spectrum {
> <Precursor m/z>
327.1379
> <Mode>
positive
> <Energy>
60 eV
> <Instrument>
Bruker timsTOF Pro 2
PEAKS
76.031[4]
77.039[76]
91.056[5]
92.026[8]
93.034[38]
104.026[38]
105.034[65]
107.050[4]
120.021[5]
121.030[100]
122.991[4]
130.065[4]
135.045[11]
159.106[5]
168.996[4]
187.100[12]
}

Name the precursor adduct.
[M+H]+
What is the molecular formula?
C15H22N2O4S
Which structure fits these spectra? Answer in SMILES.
C1C(N)CCCN1C(=O)c1ccc(S(=O)(=O)CCOC)cc1
